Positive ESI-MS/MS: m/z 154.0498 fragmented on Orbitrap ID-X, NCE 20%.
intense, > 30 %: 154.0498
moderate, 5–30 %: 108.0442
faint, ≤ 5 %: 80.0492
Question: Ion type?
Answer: [M+H]+
Question: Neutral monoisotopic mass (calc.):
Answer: 153.0426
Question: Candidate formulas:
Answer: C7H7NO3 (-0.5 ppm), C5H9F2NS (+1.0 ppm)
Question: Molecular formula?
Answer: C7H7NO3
Question: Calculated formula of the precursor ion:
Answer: C7H8NO3+
Question: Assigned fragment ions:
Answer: 108.0442 C6H6NO+
Question: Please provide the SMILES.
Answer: O=C(O)Cc1ccc(=O)[nH]c1
